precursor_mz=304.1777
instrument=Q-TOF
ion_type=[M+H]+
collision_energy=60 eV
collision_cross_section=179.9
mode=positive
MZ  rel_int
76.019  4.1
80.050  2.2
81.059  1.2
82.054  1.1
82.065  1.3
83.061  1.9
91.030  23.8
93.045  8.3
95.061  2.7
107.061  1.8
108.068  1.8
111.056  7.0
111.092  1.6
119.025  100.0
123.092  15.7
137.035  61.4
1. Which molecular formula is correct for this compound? C15H21N5O2
2. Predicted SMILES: CCOc1ccc(NC(=O)NCc2cn(C)nc2CC)cn1
3. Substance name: 1-(6-ethoxypyridin-3-yl)-3-[(3-ethyl-1-methyl-1H-pyrazol-4-yl)methyl]urea
